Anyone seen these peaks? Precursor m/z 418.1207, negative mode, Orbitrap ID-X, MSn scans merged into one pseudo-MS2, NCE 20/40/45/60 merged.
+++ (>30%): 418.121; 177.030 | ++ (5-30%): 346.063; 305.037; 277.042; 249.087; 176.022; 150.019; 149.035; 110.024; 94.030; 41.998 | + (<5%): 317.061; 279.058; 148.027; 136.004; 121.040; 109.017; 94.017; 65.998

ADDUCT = [M-H]-
CANDIDATE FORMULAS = C16H26N3O6PS (0.0 ppm), C16H28Cl2FNO6 (+0.5 ppm), C20H19F2N3O5 (-3.1 ppm), C20H18N7O2P (+4.8 ppm); 97 CHNOPSFCl formulas within 5 ppm
FORMULA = C20H19F2N3O5
FRAGMENTS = 249.087 C12H13N2O4-, 177.030 C8H5N2O3-, 176.022 C8H4N2O3-, 149.035 C7H5N2O2-, 41.998 CNO-
CLASS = Pyridines and derivatives / Pyridinecarboxylic acids and derivatives
SMILES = CC1CCOC2Cn3cc(C(=O)NCc4ccc(F)cc4F)c(=O)c(O)c3C(=O)N12
NAME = Dolutegravir
